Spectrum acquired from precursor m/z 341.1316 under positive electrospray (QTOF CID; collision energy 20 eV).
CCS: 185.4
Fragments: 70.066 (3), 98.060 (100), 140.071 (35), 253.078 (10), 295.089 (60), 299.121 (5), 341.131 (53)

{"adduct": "[M+H]+", "formula": "C16H18F2N2O4", "precursor_ion": "C16H19F2N2O4+", "diagnostic_ions": "70.066 = pyrrolinium (proline/pyrrolidine immonium)", "smiles": "CCOC(=O)c1cc(F)c(F)cc1NC(=O)C1CCN(C(C)=O)C1"}
